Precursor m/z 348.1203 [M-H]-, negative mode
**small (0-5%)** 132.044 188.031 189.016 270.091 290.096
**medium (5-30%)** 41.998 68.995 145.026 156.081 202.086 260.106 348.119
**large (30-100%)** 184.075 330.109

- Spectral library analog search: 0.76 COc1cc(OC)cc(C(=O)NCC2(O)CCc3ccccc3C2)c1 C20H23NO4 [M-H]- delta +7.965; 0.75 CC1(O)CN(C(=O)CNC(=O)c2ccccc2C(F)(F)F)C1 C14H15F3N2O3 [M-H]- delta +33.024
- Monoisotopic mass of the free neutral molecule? 349.1290
- Top-ranked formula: C19H18F3NO2
- What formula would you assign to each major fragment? 330.109 C19H15F3NO-, 184.075 C12H10NO-, 145.026 C7H4F3-
- Putative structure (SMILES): O=C(NCC1(O)CCc2ccccc2C1)c1ccccc1C(F)(F)F
- Instrument: Orbitrap ID-X
- CE: NCE 20
